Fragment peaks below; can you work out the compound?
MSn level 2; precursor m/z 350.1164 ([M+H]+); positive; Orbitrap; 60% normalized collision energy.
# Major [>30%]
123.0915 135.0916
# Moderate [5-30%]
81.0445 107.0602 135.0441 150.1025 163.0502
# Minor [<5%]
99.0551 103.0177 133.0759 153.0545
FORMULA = C16H19N3O4S
GROUPS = ester, methoxy, sulfonamide, benzene ring, pyrazole
SMILES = COC(=O)c1ccc(S(=O)(=O)NCc2cnn3c2CCCC3)cc1
